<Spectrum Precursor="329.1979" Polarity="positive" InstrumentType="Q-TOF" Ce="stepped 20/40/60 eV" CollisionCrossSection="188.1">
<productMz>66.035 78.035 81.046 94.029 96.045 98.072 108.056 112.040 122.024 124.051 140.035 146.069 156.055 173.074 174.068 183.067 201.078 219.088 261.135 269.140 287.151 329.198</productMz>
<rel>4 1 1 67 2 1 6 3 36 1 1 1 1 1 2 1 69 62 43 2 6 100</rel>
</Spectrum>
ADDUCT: [M+H]+
FORMULA: C18H24N4O2
GROUPS: amide; pyridine; pyrazole
SMILES: Cc1c(NC(=O)c2cccc(OC(C)C)n2)cnn1C1CCCC1
